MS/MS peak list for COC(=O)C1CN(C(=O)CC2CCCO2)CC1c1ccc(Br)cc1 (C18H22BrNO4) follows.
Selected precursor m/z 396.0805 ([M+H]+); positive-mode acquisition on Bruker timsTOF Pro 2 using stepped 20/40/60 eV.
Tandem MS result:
396.081 100
284.029 76
252.003 24
128.063 17
144.058 11
222.977 6
116.063 5
224.007 4
197.992 3
194.981 3
206.981 3
234.976 3
71.050 3
209.992 2
Ion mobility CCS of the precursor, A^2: 189.2
